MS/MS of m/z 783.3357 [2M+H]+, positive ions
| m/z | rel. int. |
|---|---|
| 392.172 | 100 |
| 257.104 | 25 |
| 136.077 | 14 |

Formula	C21H21N5O3
Fragments	392.172 C21H22N5O3+, 257.104 C13H13N4O2+, 136.077 C8H10NO+
Smiles	c1ccc(OC)c(N2CC(C(=O)Nc3cnn(Cc4ccncc4)c3)CC2=O)c1
Name	1-(2-methoxyphenyl)-5-oxo-N-{1-[(pyridin-4-yl)methyl]-1H-pyrazol-4-yl}pyrrolidine-3-carboxamide
Instrument	Bruker timsTOF Pro 2
Collision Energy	40 eV
Ccs	258.6
